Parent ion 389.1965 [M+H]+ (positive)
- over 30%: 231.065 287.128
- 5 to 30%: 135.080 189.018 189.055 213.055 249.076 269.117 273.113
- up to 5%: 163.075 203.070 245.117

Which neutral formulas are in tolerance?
C22H28O6 (+1.6 ppm), C14H33ClN4O4S (-4.8 ppm), C17H28F4O5 (+5.0 ppm); 46 CHNOPSFCl formulas within 5 ppm
Which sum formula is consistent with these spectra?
C22H28O6
Elemental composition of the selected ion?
C22H29O6+
What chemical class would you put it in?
1-benzopyrans
Structure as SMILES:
CCCC(CC(=O)O)c1c(O)c2c(c3c1OC(C)(C)C=C3)OC(C)C(C)C2=O
Assigned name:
Calolongic acid
Natural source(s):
Calophyllum recedens, Calophyllum pinetorum and others
Instrument:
Orbitrap ID-X
Collision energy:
NCE 60%
